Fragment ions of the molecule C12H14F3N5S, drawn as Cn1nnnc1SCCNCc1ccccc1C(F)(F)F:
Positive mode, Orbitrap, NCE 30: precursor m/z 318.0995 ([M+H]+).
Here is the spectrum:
159.0414 51 C8H6F3+
168.0623 36 C9H8F2N+
182.0770 21 C10H10F2N+
188.0683 69 C9H9F3N+
202.0837 100 C10H11F3N+
234.0560 44 C10H11F3NS+
